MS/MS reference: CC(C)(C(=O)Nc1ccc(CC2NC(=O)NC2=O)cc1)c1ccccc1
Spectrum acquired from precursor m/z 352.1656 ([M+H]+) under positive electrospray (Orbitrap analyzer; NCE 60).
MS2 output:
119.0853(100) <C9H11+>; 91.0540(71) <C7H7+>; 106.0649(21) <C7H8N+>; 147.1040(6) <C10H13N+>; 146.0964(4) <C10H12N+>; 79.0541(2) <C6H7+>
